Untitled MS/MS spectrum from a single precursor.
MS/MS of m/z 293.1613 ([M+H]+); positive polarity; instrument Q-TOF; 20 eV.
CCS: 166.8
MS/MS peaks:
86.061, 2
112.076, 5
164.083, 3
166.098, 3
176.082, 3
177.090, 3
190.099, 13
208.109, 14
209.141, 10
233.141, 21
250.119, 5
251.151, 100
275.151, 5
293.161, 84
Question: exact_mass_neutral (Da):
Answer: 292.1535
Question: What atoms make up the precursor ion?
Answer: C14H21N4O3+
Question: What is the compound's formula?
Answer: C14H20N4O3
Question: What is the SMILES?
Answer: COc1ccc(NC(C)=O)c(N2CCN(C(C)=O)CC2)n1
